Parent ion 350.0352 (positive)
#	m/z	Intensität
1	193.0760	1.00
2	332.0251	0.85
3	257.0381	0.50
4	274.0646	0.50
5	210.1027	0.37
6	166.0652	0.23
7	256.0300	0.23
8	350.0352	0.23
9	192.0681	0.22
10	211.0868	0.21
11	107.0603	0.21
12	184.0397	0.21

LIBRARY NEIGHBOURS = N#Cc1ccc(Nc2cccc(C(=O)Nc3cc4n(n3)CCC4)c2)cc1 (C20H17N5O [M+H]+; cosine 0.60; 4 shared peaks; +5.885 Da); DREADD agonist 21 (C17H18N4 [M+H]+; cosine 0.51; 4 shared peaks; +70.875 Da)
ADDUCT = [M+H]+
FORMULA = C15H12ClN3O3S
SMILES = O=C(CCl)Nc1cccc(NC2=NS(=O)(=O)c3ccccc32)c1
INSTRUMENT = Orbitrap ID-X
COLLISION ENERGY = 45% (normalized)
